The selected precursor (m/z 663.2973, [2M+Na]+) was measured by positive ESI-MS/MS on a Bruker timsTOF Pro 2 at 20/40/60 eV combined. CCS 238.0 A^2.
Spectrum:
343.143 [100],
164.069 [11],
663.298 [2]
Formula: C17H21FN2O3
Precursor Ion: C34H42F2N4NaO6+
Fragments: 343.143 C17H21FN2NaO3+, 164.069 C7H11NNaO2+
Smiles: CC(=O)N1CCCC(O)(C(=O)N2CCc3cccc(F)c3C2)C1
